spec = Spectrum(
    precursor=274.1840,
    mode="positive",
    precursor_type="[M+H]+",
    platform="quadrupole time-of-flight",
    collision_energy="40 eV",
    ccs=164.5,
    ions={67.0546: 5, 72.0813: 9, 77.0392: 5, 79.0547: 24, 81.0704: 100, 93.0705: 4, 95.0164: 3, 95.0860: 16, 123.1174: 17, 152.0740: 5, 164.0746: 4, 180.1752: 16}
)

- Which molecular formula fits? C14H27NO2S
- What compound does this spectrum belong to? [(2,6-dimethylcyclohex-2-en-1-yl)methyl](ethyl)(2-methanesulfonylethyl)amine
- Give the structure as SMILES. CCN(CCS(C)(=O)=O)CC1C(C)=CCCC1C
